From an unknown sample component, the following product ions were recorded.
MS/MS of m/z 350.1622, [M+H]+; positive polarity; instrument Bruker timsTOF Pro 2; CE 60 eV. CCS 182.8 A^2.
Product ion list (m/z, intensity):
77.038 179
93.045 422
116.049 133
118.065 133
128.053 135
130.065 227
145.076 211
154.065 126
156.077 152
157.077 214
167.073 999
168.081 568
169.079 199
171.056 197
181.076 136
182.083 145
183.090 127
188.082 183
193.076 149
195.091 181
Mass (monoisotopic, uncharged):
349.1539
Identify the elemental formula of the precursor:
C19H20N5O2+
MS2 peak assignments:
168.081 C12H10N+, 167.073 C12H9N+, 157.077 C10H9N2+, 145.076 C9H9N2+, 93.045 C5H5N2+
Formula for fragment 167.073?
C12H9N+
Which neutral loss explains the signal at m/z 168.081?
C7H10N4O2
Identify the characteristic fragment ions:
77.038 = phenyl
Chemical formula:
C19H19N5O2
Anyone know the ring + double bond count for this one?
13
Moieties:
amide; benzene ring; pyrazole; pyrimidine
Structure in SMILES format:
Cc1cc(C(=O)NC2CCOC2c2ccnn2-c2ccccc2)ncn1
